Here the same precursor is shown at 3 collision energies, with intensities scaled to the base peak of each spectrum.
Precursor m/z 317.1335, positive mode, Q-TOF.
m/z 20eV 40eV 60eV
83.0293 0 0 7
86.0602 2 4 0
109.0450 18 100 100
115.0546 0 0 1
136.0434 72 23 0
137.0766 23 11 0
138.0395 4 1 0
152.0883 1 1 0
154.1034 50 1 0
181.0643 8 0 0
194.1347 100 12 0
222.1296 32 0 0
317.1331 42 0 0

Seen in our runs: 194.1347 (C12H17FN+) tops the low-energy scan, 109.0450 (C7H6F+) tops the high-energy scan.
1. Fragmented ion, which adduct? [M+H]+
2. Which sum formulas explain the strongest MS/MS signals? 222.1296 C13H17FNO+; 194.1347 C12H17FN+; 154.1034 C9H13FN+; 137.0766 C9H10F+; 136.0434 C4H10NO2S+; 109.0450 C7H6F+
3. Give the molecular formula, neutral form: C14H21FN2O3S
4. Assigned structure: CC(Cc1ccccc1F)NC(=O)C(C)(C)NS(C)(=O)=O
